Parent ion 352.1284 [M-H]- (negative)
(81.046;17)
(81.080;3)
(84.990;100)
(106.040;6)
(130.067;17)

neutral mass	353.1351
candidate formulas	C17H18F3N3O2 (+1.6 ppm), C9H22F3N5O4S (+3.4 ppm), C20H17F2N3O (+4.8 ppm), C10H23F4N5S2 (+7.3 ppm), C16H26ClF2NOS (-9.9 ppm); 70 CHNOPSFCl formulas within 10 ppm
formula	C17H18F3N3O2
fragments	106.040 C5H4N3-; 84.990 CF3O-; 81.046 C4H5N2-
smiles	c1(C)c[nH]nc1C(=O)NCC1(c2cccc(OC(F)(F)F)c2)CCC1
instrument	Bruker timsTOF Pro 2
collision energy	60 eV
ccs	189.9
